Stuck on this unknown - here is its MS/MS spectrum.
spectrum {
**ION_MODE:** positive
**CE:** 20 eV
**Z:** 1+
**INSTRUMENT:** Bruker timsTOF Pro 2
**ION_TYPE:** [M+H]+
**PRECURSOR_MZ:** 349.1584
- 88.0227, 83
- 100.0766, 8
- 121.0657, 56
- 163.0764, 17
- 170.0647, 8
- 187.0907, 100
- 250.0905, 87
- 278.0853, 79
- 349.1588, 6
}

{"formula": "C18H24N2O3S", "groups": "amide; methoxy; thioether; benzene ring", "smiles": "COc1ccc(CCC(=O)N2CSCC2C(=O)NCC2CC2)cc1", "name": "N-(cyclopropylmethyl)-3-[3-(4-methoxyphenyl)propanoyl]-1,3-thiazolidine-4-carboxamide"}
